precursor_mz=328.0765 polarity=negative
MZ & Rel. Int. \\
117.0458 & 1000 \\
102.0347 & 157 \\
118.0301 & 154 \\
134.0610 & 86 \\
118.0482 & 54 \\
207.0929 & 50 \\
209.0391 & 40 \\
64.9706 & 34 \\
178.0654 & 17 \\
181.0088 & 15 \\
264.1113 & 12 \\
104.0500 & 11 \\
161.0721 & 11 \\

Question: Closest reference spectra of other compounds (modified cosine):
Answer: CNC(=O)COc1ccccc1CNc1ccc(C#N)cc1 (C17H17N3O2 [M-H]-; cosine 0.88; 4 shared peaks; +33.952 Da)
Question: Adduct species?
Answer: [M-H]-
Question: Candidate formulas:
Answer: C16H15N3O3S (+1.1 ppm), C16H13ClFN5 (-1.7 ppm), C10H17F2N3O5S (-5.8 ppm), C16H15F4NS (-7.2 ppm), C10H20ClN3O5S (+7.8 ppm); 70 CHNOPSFCl formulas within 10 ppm
Question: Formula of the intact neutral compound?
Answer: C16H15N3O3S
Question: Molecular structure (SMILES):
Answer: c1(C(=O)NC)cccc(CNS(=O)(=O)c2ccc(C#N)cc2)c1
Question: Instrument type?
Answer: Bruker timsTOF Pro 2
Question: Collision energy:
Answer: 40 eV
Question: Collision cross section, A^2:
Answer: 176.7
